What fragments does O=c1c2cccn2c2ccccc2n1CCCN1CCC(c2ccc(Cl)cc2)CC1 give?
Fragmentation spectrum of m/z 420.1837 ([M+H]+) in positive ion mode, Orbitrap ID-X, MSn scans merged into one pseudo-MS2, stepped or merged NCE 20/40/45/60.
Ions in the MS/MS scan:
|mz|I(rel)|
|:-:|:-:|
|58.0651|13|
|89.0386|7|
|113.0387|13|
|115.0542|32|
|140.0495|57|
|167.0605|63|
|169.0762|5|
|184.0633|7|
|185.0711|48|
|197.0711|100|
|208.9881|36|
|225.1025|97|
|420.1833|12|
